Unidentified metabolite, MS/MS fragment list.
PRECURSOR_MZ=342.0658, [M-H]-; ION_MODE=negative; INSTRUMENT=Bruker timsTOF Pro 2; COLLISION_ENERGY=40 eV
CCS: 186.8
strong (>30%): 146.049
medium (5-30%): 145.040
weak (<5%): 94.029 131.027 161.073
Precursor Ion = C17H13ClN3O3-
Formula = C17H14ClN3O3
Rdbe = 12
Smiles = COc1ccc(NC(=O)c2cc(-c3cccc(Cl)c3)no2)c(C)n1
